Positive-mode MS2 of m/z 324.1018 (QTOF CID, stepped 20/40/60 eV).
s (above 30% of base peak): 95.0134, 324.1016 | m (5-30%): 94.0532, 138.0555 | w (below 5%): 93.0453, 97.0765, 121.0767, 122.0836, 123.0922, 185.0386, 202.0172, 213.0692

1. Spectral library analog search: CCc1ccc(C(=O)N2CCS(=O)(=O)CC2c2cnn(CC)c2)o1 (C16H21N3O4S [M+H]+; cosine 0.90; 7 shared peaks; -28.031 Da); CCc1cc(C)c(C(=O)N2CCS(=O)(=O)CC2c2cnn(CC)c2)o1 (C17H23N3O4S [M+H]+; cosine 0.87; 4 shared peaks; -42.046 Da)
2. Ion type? [M+H]+
3. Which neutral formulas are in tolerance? C14H14F5NO2 (+0.2 ppm), C22H13NO2 (-0.3 ppm), C14H17N3O4S (+1.7 ppm), C13H19ClFNO5 (+2.9 ppm), C10H16F2N5O3P (-4.2 ppm); 63 CHNOPSFCl formulas within 10 ppm
4. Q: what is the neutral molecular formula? C14H17N3O4S
5. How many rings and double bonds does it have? 8
6. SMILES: CCn1cc(C2CS(=O)(=O)CCN2C(=O)c2ccco2)cn1
